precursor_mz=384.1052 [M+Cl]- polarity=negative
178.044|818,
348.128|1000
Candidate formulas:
C19H19N5S (-0.9 ppm), C16H17F2N5O2 (+2.2 ppm), C11H18ClF2N9 (+4.6 ppm); 29 CHNOPSFCl formulas within 5 ppm
Elemental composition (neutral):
C19H19N5S
Formula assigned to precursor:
C19H19ClN5S-
Detected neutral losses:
ClH (hydrogen chloride) to 348.128
Identify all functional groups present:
benzene ring; thiophene; imidazole; pyrimidine
Structure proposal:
Cc1nc(NCc2ccccc2Cn2ccnc2)c2c(C)csc2n1
Instrument:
Orbitrap ID-X
Collision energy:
stepped or merged NCE 15/20/60
